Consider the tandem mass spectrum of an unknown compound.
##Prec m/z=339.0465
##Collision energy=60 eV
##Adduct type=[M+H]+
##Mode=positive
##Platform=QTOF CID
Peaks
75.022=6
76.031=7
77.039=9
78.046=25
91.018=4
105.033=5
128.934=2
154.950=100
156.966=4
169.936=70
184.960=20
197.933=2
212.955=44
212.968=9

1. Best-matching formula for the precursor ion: C13H16BrN4O2+
2. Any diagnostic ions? 105.033 = benzoyl; 77.039 = phenyl
3. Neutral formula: C13H15BrN4O2
4. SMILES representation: CCn1cnnc1CNC(=O)c1ccc(OC)c(Br)c1
5. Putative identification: 3-bromo-N-[(4-ethyl-4H-1,2,4-triazol-3-yl)methyl]-4-methoxybenzamide
